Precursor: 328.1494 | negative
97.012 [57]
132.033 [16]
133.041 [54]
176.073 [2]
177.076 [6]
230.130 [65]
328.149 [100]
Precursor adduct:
[M-H]-
Neutral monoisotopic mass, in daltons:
329.1562
Provide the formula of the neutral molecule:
C18H23N3OS
Which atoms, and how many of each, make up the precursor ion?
C18H22N3OS-
Resolved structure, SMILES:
Cc1ccc(C(=O)Nc2ccccc2NC2CCN(C)CC2)s1
Which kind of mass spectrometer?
Bruker timsTOF Pro 2
Which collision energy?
stepped 20/40/60 eV
Collision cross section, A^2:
182.9
